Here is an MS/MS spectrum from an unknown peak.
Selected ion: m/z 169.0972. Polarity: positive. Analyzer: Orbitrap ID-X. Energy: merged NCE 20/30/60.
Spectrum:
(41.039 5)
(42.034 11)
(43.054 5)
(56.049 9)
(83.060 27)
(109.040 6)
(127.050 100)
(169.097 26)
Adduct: [M+H]+
Neutral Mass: 168.0899
Precursor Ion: C8H13N2O2+
Fragments: 127.050 C5H7N2O2+; 109.040 C5H5N2O+; 83.060 C4H7N2+; 43.054 C3H7+; 41.039 C3H5+
Formula: C8H12N2O2
Groups: carboxylic acid; pyrazole
Smiles: OC(=O)c1cnn(C(C)C)c1C
